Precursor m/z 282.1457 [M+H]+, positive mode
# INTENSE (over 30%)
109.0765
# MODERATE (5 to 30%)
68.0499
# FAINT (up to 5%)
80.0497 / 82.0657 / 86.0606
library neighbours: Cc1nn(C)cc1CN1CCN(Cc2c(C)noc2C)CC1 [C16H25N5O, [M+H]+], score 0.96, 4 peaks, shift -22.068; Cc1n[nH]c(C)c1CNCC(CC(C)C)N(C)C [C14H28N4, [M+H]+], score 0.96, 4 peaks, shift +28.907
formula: C13H19N3O4
rdbe: 6
groups: carboxylic acid, amide, morpholine, pyrazole
name: 2-{4-[2-(3,5-dimethyl-1H-pyrazol-4-yl)acetyl]morpholin-2-yl}acetic acid
smiles: Cc1n[nH]c(C)c1CC(=O)N1CCOC(CC(=O)O)C1
instrument: Bruker timsTOF Pro 2
collision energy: 60 eV
ccs: 168.9
